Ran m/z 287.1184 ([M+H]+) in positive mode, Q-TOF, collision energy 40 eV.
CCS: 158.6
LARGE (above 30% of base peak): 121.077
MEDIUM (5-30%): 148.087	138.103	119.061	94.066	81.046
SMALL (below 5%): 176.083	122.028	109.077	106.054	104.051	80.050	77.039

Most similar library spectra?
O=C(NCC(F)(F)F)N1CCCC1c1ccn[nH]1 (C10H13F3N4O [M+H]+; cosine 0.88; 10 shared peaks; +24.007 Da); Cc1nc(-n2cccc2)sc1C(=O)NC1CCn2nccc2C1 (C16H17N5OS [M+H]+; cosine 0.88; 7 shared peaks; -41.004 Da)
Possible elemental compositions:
C11H15F5N2O (+2.3 ppm), C7H17F2N6O2P (-2.6 ppm), C9H12F2N8O (+3.2 ppm), C8H17ClF2N6O (-3.2 ppm), C11H18N4O3S (+4.1 ppm); 32 CHNOPSFCl formulas within 10 ppm
What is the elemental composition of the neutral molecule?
C11H18N4O3S
Hydrogen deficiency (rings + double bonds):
5
Present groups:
amide, sulfonamide, pyrrolidine, pyrazole
Any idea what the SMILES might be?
CCS(=O)(=O)NCC(=O)N1CCCC1c1ccn[nH]1
Give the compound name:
N-{2-oxo-2-[2-(1H-pyrazol-5-yl)pyrrolidin-1-yl]ethyl}ethane-1-sulfonamide
